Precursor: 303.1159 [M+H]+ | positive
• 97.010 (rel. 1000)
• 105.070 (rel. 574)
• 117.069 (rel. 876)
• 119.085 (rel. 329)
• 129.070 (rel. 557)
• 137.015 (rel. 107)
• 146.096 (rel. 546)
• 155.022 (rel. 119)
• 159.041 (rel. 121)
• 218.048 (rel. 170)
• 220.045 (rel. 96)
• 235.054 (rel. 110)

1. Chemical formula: C16H18N2O2S
2. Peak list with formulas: 146.096 C10H12N+; 129.070 C10H9+; 119.085 C9H11+; 117.069 C9H9+; 105.070 C8H9+; 97.010 C5H5S+
3. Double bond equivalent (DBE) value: 9
4. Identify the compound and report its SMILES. O=C(NCc1cccs1)NCC1Cc2ccccc2CO1
5. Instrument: Orbitrap ID-X
6. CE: NCE 60
